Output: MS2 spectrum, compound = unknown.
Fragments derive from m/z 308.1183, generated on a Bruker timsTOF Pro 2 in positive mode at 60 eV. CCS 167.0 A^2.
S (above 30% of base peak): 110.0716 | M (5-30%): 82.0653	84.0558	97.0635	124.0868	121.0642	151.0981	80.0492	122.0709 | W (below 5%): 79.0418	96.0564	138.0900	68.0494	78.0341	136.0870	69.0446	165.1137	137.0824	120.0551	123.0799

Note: [M+H]+ assumed; M = 308.1183 - 1.0073 = 307.1110 Da.
formula_candidates=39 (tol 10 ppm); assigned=C13H17N5O2S; error=+2.4 ppm; rdbe=8
Breaking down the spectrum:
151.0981 C7H11N4+, loss of C6H7NO2S
124.0868 C6H10N3+, loss of C7H8N2O2S
110.0716 C5H8N3+, loss of C8H10N2O2S
84.0558 C3H6N3+, loss of C10H12N2O2S
82.0653 C5H8N+, loss of C8H10N4O2S
Thus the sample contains 3-{[4-(5-methyl-1H-1,2,4-triazol-3-yl)piperidin-1-yl]sulfonyl}pyridine (C13H17N5O2S), drawn as c1ccncc1S(=O)(=O)N1CCC(c2n[nH]c(C)n2)CC1.
